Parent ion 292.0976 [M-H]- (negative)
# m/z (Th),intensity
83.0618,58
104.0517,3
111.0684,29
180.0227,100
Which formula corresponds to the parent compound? C13H16ClN5O
Can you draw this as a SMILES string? Cc1ccc(NC(=O)Cn2nnnc2C(C)C)c(Cl)c1
Compound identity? N-(2-chloro-4-methylphenyl)-2-[5-(propan-2-yl)-1H-1,2,3,4-tetrazol-1-yl]acetamide
Instrument: Bruker timsTOF Pro 2
Collision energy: 60 eV
Collision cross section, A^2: 168.6
